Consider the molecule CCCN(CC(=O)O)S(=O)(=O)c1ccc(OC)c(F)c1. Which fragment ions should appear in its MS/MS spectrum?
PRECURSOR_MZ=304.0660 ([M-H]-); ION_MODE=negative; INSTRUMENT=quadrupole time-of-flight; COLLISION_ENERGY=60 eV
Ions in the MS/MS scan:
(75.025, 9),(89.004, 6),(90.012, 8),(105.035, 14),(110.018, 100),(125.042, 20),(126.012, 4)
Collision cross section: 167.5
